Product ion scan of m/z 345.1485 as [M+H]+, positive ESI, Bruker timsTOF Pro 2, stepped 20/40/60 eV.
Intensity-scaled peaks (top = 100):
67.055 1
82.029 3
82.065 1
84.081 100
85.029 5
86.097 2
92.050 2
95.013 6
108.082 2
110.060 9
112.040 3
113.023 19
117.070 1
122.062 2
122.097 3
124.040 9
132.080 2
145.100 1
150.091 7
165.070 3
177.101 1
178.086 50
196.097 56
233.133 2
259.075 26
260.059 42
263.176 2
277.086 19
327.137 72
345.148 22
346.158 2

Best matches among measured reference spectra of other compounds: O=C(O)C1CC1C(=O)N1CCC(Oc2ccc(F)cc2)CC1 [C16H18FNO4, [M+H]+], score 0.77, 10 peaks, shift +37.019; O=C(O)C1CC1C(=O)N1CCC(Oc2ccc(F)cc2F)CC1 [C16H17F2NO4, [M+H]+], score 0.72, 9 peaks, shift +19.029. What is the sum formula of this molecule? C15H24N2O5S. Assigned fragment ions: 327.137 C15H23N2O4S+, 277.086 C10H17N2O5S+, 260.059 C10H14NO5S+, 259.075 C10H15N2O4S+, 196.097 C10H14NO3+, 178.086 C10H12NO2+, 113.023 C5H5O3+, 84.081 C5H10N+. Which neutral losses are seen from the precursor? H2O (water) to 327.137. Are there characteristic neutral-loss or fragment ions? 84.081 = tetrahydropyridinium (piperidine type). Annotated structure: O=C(O)C1CC1C(=O)N1CCCC(S(=O)(=O)NC2CCCC2)C1.
